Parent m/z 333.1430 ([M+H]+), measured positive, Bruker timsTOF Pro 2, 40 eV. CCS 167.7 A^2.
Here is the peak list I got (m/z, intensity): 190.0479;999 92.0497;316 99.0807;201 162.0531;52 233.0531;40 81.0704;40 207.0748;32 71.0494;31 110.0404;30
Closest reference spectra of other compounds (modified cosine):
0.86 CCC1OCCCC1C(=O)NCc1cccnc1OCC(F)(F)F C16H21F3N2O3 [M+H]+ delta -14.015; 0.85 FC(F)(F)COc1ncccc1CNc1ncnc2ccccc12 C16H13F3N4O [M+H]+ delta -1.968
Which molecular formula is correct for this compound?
C15H19F3N2O3
Top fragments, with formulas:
233.0531 C9H8F3N2O2+; 190.0479 C8H7F3NO+; 162.0531 C7H7F3N+; 99.0807 C6H11O+; 92.0497 C6H6N+
Moieties:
amide, pyridine, trifluoromethyl
Write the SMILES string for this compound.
CC1OCCCC1C(=O)NCc1cccnc1OCC(F)(F)F
